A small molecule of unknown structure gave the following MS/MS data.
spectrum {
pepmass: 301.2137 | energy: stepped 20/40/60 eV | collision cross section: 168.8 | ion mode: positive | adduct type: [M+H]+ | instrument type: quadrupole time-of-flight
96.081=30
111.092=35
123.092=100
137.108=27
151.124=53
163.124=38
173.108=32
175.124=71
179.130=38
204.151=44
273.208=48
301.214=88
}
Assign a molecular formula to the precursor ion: C16H25N6+. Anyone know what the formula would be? C16H24N6. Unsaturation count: 8. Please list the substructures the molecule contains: tertiary amine, pyrrolidine, imidazole. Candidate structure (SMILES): CCn1nncc1CN1CCCC1c1nc2c([nH]1)CCCC2.
